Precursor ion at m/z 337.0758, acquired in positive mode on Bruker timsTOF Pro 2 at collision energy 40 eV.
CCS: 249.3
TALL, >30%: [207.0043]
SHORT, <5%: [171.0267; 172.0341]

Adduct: [M+H]+
Neutral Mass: 336.0699
Formula: C16H17ClN2O2S
Fragments: 207.0043 C11H8ClS+
Smiles: NC(=O)C1CN(Cc2ccc(-c3cccc(Cl)c3)s2)CCO1
